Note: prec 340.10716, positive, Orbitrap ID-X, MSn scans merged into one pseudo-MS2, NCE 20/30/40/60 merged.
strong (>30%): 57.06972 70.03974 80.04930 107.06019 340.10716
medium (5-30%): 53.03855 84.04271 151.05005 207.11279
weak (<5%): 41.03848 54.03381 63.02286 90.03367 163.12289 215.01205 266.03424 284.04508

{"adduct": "[M+H]+", "neutral_mass": "339.1001", "precursor_ion": "C13H18N5O4S+", "fragments": "84.04271 C2H4N4+; 70.03974 C2H4N3+; 57.06972 C4H9+; 53.03855 C4H5+; 41.03848 C3H5+", "diagnostic_ions": "57.06972 = butyl cation", "formula": "C13H17N5O4S", "rdbe": "8", "groups": "sulfonamide, carbamate, benzene ring", "smiles": "CCCCOC(=O)Nc1ccc(S(=O)(=O)Nn2cnnc2)cc1"}
